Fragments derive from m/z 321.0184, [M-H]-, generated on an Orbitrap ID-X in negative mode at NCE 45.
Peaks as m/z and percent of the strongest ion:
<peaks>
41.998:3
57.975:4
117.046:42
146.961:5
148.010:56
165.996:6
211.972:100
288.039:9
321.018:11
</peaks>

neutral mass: 322.0246
precursor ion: C14H10FN2O2S2-
formula: C14H11FN2O2S2
smiles: c1cc(F)ccc1CSC1=NS(=O)(=O)c2ccccc2N1
